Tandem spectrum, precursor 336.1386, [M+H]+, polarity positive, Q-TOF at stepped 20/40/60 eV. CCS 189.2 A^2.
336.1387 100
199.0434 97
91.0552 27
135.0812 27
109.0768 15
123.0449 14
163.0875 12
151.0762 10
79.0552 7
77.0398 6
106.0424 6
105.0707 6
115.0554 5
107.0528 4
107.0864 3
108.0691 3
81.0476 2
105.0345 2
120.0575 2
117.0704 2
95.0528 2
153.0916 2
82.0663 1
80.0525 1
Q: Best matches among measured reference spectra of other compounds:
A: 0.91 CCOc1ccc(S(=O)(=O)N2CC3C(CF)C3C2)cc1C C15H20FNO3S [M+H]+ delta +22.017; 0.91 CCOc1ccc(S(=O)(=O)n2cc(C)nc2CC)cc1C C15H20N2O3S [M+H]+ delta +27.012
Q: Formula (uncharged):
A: C16H21N3O3S
Q: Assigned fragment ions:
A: 199.0434 C9H11O3S+; 135.0812 C9H11O+; 91.0552 C7H7+
Q: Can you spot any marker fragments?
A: 77.0398 = phenyl
Q: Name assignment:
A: 5-(4-ethoxy-3-methylbenzenesulfonyl)-7-methyl-2H,4H,5H,6H,7H-pyrazolo[4,3-c]pyridine
Q: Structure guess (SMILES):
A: CCOc1ccc(S(=O)(=O)N2Cc3c[nH]nc3C(C)C2)cc1C
